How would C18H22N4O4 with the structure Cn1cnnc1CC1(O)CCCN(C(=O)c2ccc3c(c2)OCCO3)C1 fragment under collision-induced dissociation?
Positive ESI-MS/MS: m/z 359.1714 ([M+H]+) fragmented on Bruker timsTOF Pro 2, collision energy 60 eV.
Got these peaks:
tall, > 30 %: m/z 163.039 [C9H7O3+], 135.045 [C8H7O2+], 107.013 [C6H3O2+]
medium, 5–30 %: m/z 79.055 [C6H7+], 77.039 [C6H5+]
short, ≤ 5 %: m/z 98.071 [C4H8N3+], 96.081 [C6H10N+]
